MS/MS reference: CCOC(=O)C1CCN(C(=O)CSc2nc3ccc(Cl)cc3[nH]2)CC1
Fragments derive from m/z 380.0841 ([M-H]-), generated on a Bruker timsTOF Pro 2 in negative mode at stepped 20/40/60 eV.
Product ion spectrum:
strong (>30%): 222.9742 [C9H4ClN2OS-] 194.9793 [C8H4ClN2S-] 380.0846 [C17H19ClN3O3S-] 181.9716 [C7H3ClN2S-]
medium (5-30%): 151.0071 [C7H4ClN2-] 159.0025 [C8H3N2S-]
Ion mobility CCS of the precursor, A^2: 187.9
